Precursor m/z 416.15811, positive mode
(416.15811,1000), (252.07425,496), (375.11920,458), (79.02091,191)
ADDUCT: [M+Na]+
NEUTRAL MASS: 393.1689
FORMULA: C22H23N3O4
FRAGMENTS: 375.11920 C19H18N3NaO4+; 252.07425 C12H11N3NaO2+
GROUPS: amide, methoxy, benzene ring
SMILES: C=CCOc1cc(OC)ccc1C(=O)NC(C)c1nc(Cc2ccccc2)no1
INSTRUMENT: Orbitrap ID-X
COLLISION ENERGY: 20% (normalized)
